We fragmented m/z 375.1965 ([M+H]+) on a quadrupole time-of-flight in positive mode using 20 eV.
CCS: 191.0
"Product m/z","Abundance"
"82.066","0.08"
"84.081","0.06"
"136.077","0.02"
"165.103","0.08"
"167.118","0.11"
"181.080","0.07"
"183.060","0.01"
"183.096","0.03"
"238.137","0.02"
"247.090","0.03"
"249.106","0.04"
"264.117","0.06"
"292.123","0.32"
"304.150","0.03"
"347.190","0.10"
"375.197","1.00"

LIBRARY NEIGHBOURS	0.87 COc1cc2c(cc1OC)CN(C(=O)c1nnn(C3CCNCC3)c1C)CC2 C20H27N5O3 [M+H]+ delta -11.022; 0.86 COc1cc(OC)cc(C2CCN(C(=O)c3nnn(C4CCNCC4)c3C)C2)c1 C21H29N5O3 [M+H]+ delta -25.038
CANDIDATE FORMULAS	C19H32Cl2N2O (+0.1 ppm), C18H26N6OS (+0.9 ppm), C16H33Cl2FN2O2 (-2.9 ppm); 70 CHNOPSFCl formulas within 10 ppm
FORMULA	C18H26N6OS
FRAGMENTS	292.123 C13H18N5OS+, 181.080 C9H13N2S+, 82.066 C5H8N+
GROUPS	amide, secondary amine, piperidine, thiazole
SMILES	Cc1csc(C2CCN(C(=O)c3nnn(C4CCNCC4)c3C)CC2)n1
